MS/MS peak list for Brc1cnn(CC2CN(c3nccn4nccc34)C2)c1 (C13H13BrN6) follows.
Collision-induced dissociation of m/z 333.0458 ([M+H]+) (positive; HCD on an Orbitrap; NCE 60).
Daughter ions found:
93.0442 5
93.0568 6
94.0647 8
106.0395 3
119.0599 16
120.0552 19
120.0676 8
147.0661 100
158.0710 5
158.9548 9
159.0660 3
160.0866 8
170.0710 5
172.0740 7
187.0975 91
198.9863 16
